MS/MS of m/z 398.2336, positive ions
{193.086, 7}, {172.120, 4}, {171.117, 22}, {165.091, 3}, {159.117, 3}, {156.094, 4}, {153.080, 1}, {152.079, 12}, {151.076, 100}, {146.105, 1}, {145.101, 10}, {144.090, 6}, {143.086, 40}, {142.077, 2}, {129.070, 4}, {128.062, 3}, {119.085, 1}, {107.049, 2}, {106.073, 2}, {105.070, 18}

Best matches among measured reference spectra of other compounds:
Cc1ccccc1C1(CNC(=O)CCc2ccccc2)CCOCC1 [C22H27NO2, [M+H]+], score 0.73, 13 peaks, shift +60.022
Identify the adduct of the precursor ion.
[M+H]+
Possible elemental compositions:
C24H31NO4 (+2.6 ppm), C24H32ClN3 (-5.4 ppm), C21H35NO4S (-5.9 ppm), C22H31N5S (-9.3 ppm), C16H30F3N5O3 (-9.4 ppm); 48 CHNOPSFCl formulas within 10 ppm
Top-ranked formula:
C24H31NO4
Main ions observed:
171.117 C13H15+; 151.076 C9H11O2+; 143.086 C11H11+
Any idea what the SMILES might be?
COc1ccc(CCC(=O)NCC2(c3ccc(C)cc3)CCOCC2)cc1OC
Compound:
3-(3,4-dimethoxyphenyl)-N-{[4-(4-methylphenyl)oxan-4-yl]methyl}propanamide
Instrument:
Bruker timsTOF Pro 2
Energy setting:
40 eV
CCS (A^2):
197.9
